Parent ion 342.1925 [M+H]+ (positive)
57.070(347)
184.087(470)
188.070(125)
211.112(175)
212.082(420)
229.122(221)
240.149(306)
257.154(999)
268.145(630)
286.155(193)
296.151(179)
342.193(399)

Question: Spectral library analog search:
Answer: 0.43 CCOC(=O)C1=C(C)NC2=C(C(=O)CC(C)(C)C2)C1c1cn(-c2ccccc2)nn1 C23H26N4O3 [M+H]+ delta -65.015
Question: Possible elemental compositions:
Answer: C18H23N5O2 (+0.1 ppm), C15H27ClF3N3 (+1.9 ppm), C12H29Cl2N7 (-2.7 ppm); 16 CHNOPSFCl formulas within 5 ppm
Question: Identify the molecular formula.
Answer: C18H23N5O2
Question: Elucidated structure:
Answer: CCOC(=O)C1=C(C)Nc2nnnn2C1c1ccc(C(C)(C)C)cc1
Question: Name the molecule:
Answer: ethyl 7-(4-tert-butylphenyl)-5-methyl-4,7-dihydrotetraazolo[1,5-a]pyrimidine-6-carboxylate
Question: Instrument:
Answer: Orbitrap ID-X
Question: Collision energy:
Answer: 20% (normalized)
